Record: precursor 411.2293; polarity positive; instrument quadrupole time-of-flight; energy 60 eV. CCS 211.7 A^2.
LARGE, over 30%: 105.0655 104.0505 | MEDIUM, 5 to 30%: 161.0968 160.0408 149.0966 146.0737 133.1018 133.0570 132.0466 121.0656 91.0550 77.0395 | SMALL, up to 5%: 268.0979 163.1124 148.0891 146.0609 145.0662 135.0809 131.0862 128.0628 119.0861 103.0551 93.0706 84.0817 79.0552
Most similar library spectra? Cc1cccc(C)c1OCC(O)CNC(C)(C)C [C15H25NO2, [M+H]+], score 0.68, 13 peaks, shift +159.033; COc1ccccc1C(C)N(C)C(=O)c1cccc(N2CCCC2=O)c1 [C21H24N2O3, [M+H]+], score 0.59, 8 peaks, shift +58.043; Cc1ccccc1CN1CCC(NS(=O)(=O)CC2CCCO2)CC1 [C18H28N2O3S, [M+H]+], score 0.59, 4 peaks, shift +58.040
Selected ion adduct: [M+H]+
Neutral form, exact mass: 410.2206
Which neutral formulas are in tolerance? C22H35O5P (-0.5 ppm), C24H30N2O4 (+3.6 ppm), C16H32ClF5N4 (-3.8 ppm), C18H35FN2O5S (-7.4 ppm); 79 CHNOPSFCl formulas within 10 ppm
Deduce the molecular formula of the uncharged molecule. C24H30N2O4
Which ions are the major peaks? 161.0968 C11H13O+, 146.0737 C10H10O+, 132.0466 C8H6NO+, 121.0656 C8H9O+, 104.0505 C7H6N+
Compound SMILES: Cc1ccc(C(C)C)c(OCC(=O)Nc2cccc(C(=O)N3CCCC(O)C3)c2)c1
